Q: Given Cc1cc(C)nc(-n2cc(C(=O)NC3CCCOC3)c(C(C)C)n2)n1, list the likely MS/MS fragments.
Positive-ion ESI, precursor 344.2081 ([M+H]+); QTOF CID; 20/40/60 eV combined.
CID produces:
m/z 107.0614;9 124.0877;2 172.1001;2 174.0666;3 175.0994;7 176.1183;3 201.0783;5 201.1139;2 215.1300;12 217.1452;6 243.1246;62 344.2098;100
CCS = 189.9
